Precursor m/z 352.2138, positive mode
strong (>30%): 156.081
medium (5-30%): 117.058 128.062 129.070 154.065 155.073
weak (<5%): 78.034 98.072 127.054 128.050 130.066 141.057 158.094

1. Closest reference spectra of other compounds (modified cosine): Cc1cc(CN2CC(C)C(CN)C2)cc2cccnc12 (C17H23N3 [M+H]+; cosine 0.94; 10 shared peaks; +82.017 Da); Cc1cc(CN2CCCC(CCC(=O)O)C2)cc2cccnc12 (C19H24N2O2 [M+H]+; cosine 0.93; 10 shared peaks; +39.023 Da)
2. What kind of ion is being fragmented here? [M+H]+
3. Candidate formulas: C12H27ClFN9 (+0.9 ppm), C20H25N5O (+1.7 ppm), C20H33NS2 (+3.1 ppm), C20H30FNOS (+9.4 ppm); 24 CHNOPSFCl formulas within 10 ppm
4. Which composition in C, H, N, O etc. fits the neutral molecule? C20H25N5O
5. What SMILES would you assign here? Cc1cc(CN2CCCC(O)(Cc3nncn3C)C2)cc2cccnc12
6. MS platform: Bruker timsTOF Pro 2
7. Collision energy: 60 eV
8. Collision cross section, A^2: 185.5
